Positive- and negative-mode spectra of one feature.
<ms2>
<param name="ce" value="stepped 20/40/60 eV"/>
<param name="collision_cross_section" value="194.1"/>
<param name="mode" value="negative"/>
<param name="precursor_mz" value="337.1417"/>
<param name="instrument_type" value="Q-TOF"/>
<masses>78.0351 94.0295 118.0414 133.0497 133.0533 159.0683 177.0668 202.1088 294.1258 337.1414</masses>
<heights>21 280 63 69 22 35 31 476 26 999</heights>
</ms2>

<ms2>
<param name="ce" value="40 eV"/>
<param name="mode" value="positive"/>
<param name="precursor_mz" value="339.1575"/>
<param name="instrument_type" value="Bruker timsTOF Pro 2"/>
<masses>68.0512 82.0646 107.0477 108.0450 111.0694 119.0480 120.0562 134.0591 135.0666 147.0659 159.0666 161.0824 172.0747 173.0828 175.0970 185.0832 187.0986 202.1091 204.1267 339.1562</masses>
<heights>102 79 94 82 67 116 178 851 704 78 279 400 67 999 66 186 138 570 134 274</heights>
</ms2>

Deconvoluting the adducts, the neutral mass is 338.1490 from 337.1417 as [M-H]-, 338.1502 from 339.1575 as [M+H]+.
formula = C17H18N6O2
fragments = from the [M+H]+ precursor, 202.1091 C10H12N5+; 173.0828 C9H9N4+; 161.0824 C8H9N4+; 159.0666 C8H7N4+; 135.0666 C6H7N4+
smiles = O=C(COc1cccnc1)N1CCC(Nc2ccc3nccn3n2)C1
